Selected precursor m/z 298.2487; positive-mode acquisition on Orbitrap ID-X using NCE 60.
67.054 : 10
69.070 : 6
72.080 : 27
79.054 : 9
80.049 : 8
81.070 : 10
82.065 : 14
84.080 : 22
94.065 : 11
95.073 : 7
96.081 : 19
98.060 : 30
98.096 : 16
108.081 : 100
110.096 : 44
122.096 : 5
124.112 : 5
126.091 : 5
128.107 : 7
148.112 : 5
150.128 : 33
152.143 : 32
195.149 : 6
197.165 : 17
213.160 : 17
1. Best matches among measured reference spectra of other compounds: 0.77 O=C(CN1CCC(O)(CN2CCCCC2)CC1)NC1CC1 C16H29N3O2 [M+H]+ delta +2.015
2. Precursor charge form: [M+H]+
3. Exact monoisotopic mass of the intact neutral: 297.2416
4. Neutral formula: C16H31N3O2
5. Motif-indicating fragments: 84.080 = tetrahydropyridinium (piperidine type)
6. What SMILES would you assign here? CC(C)NC(=O)CN1CCC(O)(CN2CCCCC2)CC1
